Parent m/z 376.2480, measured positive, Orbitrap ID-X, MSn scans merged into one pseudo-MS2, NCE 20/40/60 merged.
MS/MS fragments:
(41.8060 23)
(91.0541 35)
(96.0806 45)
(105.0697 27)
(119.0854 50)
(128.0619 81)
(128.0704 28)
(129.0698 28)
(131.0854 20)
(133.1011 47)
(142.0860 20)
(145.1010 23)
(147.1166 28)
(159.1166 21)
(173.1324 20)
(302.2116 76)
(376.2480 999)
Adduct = [M+H]+
Neutral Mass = 375.2410
Precursor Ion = C22H34NO4+
Fragments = 302.2116 C19H28NO2+, 128.0619 C10H8+, 119.0854 C9H11+
Formula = C22H33NO4
Rdbe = 7
Class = Alkaloids and derivatives > Stemona alkaloids
Np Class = Alkaloids > Ornithine alkaloids > Stemona alkaloids
Groups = lactone; tertiary amine; pyrrolidine
Smiles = CCC1C2CCCCN3C(C4CC(C)C(=O)O4)CC(C4C(C)C(=O)OC14)C23
